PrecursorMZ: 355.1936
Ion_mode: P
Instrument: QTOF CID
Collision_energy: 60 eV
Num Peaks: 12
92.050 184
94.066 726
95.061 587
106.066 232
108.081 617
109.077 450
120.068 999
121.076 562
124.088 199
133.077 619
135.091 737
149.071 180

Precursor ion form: [M+H]+
Which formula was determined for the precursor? C20H24FN4O+
Best-fit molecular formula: C20H23FN4O
How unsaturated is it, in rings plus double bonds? 11
What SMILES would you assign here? Cn1cnc(C2CNCC2C(=O)N2CC3(CCC3)c3c(F)cccc32)c1
